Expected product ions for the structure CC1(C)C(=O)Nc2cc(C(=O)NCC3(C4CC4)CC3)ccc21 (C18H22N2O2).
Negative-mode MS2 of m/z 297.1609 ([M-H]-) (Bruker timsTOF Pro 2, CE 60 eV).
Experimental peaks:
281.1304 : 27
215.0833 : 13
200.0588 : 29
199.0521 : 37
159.0691 : 61
145.0533 : 15
144.0457 : 75
143.0377 : 100
